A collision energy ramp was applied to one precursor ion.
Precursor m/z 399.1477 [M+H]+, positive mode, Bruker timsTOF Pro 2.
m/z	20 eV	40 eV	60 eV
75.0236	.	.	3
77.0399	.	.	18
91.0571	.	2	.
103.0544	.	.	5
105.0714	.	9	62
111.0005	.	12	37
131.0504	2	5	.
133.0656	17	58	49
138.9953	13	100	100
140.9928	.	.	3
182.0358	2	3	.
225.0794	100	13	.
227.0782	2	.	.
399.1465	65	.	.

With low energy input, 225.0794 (C11H14ClN2O+) is the prominent product ion; with high energy input, 138.9953 (C7H4ClO+) is.
Fragments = 225.0794 C11H14ClN2O+, 138.9953 C7H4ClO+, 133.0656 C9H9O+, 111.0005 C6H4Cl+, 105.0714 C8H9+, 77.0399 C6H5+
Formula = C22H23ClN2O3
Smiles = O=C(CC1CCOc2ccccc21)N1CCN(C(=O)c2ccc(Cl)cc2)CC1
